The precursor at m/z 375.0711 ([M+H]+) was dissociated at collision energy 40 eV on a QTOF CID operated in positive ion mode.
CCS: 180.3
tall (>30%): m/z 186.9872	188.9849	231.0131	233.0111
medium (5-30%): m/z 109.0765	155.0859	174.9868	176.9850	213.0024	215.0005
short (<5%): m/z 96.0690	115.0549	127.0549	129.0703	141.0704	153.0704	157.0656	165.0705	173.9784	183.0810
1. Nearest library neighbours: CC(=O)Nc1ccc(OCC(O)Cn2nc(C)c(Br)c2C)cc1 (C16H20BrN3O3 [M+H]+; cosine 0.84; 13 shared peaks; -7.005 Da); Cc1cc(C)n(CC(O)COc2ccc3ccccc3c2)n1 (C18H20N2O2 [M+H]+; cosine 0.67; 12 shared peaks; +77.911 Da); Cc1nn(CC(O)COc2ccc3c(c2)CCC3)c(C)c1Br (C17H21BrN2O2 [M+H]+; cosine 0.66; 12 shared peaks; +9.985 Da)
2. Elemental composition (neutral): C18H19BrN2O2
3. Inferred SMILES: Cc1nn(CC(O)COc2ccc3ccccc3c2)c(C)c1Br
